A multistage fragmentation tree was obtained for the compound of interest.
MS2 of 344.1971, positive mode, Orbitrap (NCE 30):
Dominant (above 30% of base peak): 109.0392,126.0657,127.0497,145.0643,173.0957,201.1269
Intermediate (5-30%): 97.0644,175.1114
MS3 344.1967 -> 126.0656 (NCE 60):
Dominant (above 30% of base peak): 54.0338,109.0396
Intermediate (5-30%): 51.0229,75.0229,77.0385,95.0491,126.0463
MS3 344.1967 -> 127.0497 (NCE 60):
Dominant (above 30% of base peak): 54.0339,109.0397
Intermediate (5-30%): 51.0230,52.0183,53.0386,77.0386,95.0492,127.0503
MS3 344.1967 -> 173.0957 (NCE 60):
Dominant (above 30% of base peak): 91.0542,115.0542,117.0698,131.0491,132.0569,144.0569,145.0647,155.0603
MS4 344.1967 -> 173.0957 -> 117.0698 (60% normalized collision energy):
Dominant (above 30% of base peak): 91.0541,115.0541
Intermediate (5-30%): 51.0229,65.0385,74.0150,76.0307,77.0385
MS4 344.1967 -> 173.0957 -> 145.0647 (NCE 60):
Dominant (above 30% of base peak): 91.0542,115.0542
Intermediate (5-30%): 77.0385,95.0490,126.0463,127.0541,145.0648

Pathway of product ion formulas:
C19H26N3O3+ -(C14H18O2)-> C5H8N3O+
C19H26N3O3+ -(C7H13N3O2)-> C12H13O+ -(C3H4O)-> C9H9+
C19H26N3O3+ -(C7H13N3O2)-> C12H13O+ -(C2H4)-> C10H9O+
{"adduct": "[M+H]+", "formula": "C19H25N3O3", "smiles": "CCOc1ccc(C2(CNC(=O)c3ccn(C)n3)CCOCC2)cc1"}
